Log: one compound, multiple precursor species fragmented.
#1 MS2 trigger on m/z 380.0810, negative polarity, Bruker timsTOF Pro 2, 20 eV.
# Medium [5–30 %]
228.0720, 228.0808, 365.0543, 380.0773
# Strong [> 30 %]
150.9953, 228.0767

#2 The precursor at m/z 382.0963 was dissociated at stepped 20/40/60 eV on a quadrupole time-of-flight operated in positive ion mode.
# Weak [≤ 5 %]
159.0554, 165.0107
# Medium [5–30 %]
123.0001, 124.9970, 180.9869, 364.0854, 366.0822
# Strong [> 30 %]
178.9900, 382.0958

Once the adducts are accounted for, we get 381.0883 from 380.0810 as [M-H]-; 381.0890 from 382.0963 as [M+H]+.
Empirical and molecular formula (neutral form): C20H16ClN3O3. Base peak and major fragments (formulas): from the [M+H]+ precursor, 364.0854 C20H15ClN3O2+, 178.9900 C9H4ClO2+, 123.0001 C7H4Cl+. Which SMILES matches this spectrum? Cc1c(NC(=O)c2cc3cc(Cl)ccc3o2)c(=O)n(-c2ccccc2)n1C.
